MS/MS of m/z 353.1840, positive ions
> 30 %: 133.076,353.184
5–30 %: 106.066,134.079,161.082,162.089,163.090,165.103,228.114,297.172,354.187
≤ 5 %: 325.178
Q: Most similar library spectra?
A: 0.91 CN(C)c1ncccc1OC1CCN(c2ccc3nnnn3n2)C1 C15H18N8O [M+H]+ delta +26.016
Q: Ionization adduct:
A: [M+H]+
Q: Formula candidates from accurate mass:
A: C15H29ClN2O5 (+0.6 ppm), C17H20N8O (+2.0 ppm), C13H28N4O5S (-3.7 ppm), C16H30ClFN2OS (+4.5 ppm); 46 CHNOPSFCl formulas within 10 ppm
Q: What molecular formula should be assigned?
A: C17H20N8O
Q: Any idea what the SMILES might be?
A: c1cnc(N2CCCC2)c(OC2CCN(c3ccc4nnnn4n3)C2)c1
Q: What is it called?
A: 2-(pyrrolidin-1-yl)-3-[(1-{[1,2,3,4]tetrazolo[1,5-b]pyridazin-6-yl}pyrrolidin-3-yl)oxy]pyridine
Q: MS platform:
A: Bruker timsTOF Pro 2
Q: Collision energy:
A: 20 eV
Q: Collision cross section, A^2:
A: 172.9
